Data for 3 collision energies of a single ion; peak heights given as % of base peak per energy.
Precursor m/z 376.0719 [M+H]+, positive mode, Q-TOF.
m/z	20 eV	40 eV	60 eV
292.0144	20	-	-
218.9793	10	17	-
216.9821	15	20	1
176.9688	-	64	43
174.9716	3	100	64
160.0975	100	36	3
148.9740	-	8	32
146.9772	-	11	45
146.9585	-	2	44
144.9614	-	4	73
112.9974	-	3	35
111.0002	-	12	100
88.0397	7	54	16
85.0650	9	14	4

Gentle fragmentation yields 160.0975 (C7H14NO3+) as the main ion, while stronger fragmentation makes 111.0002 (C6H4Cl+) the main ion.
Q: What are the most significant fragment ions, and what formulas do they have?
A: 292.0144 C11H12Cl2NO4+, 216.9821 C9H7Cl2O2+, 174.9716 C7H5Cl2O+, 160.0975 C7H14NO3+, 146.9772 C6H5Cl2+, 144.9614 C6H3Cl2+, 111.0002 C6H4Cl+, 88.0397 C3H6NO2+
Q: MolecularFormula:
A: C16H19Cl2NO5
Q: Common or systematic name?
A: 2-[3-(2,4-dichlorophenoxy)-N-(oxan-4-yl)propanamido]acetic acid
Q: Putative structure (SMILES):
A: O=C(O)CN(C(=O)CCOc1ccc(Cl)cc1Cl)C1CCOCC1
